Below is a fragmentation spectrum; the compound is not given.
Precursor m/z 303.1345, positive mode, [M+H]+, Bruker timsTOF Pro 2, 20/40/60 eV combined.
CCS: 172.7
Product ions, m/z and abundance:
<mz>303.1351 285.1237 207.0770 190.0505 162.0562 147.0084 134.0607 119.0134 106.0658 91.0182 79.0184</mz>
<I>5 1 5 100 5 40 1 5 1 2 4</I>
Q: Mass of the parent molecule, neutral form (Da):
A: 302.1267
Q: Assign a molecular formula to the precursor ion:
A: C16H19N2O4+
Q: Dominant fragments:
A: 190.0505 C10H8NO3+; 162.0562 C9H8NO2+; 147.0084 C8H3O3+
Q: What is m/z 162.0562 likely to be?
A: C9H8NO2+
Q: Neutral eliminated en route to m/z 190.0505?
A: C6H11NO
Q: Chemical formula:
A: C16H18N2O4
Q: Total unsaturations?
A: 9
Q: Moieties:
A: amide, lactam, alcohol, benzene ring, piperidine
Q: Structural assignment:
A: O=C1NCCOc2ccc(C(=O)N3CCC4(O)CC4C3)cc21
Q: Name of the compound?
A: rac-7-[(1R,6R)-6-hydroxy-3-azabicyclo[4.1.0]heptane-3-carbonyl]-2,3,4,5-tetrahydro-1,4-benzoxazepin-5-one
